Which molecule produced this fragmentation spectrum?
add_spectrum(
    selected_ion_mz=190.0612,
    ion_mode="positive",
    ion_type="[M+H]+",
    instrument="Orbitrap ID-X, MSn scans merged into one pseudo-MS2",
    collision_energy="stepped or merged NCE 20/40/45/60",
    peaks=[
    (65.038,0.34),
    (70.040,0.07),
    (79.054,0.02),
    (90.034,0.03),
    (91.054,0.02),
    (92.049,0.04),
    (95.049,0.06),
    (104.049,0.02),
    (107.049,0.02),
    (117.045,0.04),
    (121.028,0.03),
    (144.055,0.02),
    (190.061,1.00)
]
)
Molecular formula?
C9H7N3O2
functional_groups:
carboxylic acid, benzene ring
Structure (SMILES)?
O=C(O)c1cccc(-n2cncn2)c1
